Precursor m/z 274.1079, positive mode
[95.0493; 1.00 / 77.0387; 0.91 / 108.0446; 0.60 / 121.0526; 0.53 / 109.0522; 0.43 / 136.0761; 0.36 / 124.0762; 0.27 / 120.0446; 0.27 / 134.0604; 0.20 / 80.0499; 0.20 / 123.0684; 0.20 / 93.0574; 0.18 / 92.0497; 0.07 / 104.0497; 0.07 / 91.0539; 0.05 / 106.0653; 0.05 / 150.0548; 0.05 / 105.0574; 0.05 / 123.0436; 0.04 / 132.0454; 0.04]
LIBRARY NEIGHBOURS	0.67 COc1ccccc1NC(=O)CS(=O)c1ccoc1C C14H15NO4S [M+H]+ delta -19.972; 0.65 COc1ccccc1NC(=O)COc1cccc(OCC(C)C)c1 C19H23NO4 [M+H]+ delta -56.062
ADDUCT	[M+H]+
NEUTRAL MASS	273.1001
FORMULA	C15H15NO4
DIAGNOSTIC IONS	77.0387 = phenyl
GROUPS	amide, phenol, methoxy, benzene ring
SMILES	COc1ccccc1NC(=O)COc1ccccc1O
NAME	2-(2-hydroxyphenoxy)-N-(2-methoxyphenyl)acetamide
INSTRUMENT	Bruker timsTOF Pro 2
COLLISION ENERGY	40 eV
CCS	160.0
